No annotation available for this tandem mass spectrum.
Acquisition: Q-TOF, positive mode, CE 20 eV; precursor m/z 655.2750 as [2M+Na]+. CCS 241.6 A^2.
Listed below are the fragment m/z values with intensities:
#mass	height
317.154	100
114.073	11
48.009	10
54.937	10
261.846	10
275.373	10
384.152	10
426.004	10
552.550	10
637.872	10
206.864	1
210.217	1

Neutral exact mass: 316.1423. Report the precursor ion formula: C34H40N4NaO8+. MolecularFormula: C17H20N2O4. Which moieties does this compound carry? amide; benzene ring; furan. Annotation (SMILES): c1coc(CCC)c1C(=O)Nc1ccc(OCC)cc1C(N)=O.
